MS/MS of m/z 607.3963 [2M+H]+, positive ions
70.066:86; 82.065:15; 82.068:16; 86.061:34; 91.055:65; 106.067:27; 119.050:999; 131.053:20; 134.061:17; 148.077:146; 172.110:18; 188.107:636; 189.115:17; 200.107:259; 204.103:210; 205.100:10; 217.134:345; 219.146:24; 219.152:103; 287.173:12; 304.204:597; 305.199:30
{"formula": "C17H25N3O2", "fragments": "217.134 C13H17N2O+; 204.103 C12H14NO2+; 200.107 C13H14NO+; 188.107 C12H14NO+; 119.050 C8H7O+", "diagnostic_ions": "91.055 = benzyl/tropylium; 70.066 = pyrrolinium (proline/pyrrolidine immonium)", "groups": "amide; primary amine; tertiary amine; benzene ring; morpholine; pyrrolidine", "name": "1-(1-{3-[(morpholin-4-yl)methyl]benzoyl}pyrrolidin-3-yl)methanamine", "smiles": "NCC1CCN(C(=O)c2cccc(CN3CCOCC3)c2)C1", "instrument": "Bruker timsTOF Pro 2", "collision_energy": "60 eV", "ccs": "243.9"}
